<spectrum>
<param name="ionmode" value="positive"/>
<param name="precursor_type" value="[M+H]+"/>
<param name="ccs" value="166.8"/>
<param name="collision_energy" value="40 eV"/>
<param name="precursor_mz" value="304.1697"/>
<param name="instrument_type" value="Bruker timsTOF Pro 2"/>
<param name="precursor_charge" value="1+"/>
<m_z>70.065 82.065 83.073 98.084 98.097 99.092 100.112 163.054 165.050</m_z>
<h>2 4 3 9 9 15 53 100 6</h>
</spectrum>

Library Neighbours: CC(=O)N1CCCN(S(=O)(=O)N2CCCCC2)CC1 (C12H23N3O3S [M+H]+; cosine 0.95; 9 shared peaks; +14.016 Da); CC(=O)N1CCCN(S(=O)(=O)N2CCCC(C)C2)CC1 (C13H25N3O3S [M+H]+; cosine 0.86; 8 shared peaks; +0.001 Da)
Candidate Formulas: C13H22F5NO (+0.9 ppm), C13H25N3O3S (+2.5 ppm), C11H22FN7S (-5.7 ppm), C13H25F4NS (-6.5 ppm), C8H23F2N7OS (-9.4 ppm); 19 CHNOPSFCl formulas within 10 ppm
Formula: C13H25N3O3S
Fragments: 100.112 C6H14N+; 99.092 C5H11N2+; 98.097 C6H12N+; 98.084 C5H10N2+; 82.065 C5H8N+
Rdbe: 3
Smiles: CC(=O)N1CCCN(S(=O)(=O)N2CCC(C)CC2)CC1
